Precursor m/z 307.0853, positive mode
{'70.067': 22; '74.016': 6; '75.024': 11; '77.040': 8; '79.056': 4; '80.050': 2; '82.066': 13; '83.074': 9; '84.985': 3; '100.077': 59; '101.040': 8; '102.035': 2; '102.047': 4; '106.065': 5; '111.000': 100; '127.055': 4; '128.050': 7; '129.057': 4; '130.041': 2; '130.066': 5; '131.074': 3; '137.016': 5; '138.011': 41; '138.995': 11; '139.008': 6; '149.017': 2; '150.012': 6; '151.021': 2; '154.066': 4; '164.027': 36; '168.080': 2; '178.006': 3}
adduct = [M+H]+
candidate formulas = C15H15ClN2O3 (+3.0 ppm), C10H12F6N2O2 (-7.4 ppm), C8H11F5N4O3 (+9.4 ppm); 66 CHNOPSFCl formulas within 10 ppm
formula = C15H15ClN2O3
smiles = O=C(O)C1CCCN1Cc1cc(-c2ccc(Cl)cc2)no1
name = 1-{[3-(4-chlorophenyl)-1,2-oxazol-5-yl]methyl}pyrrolidine-2-carboxylic acid
instrument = Bruker timsTOF Pro 2
collision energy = 60 eV
ccs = 176.8
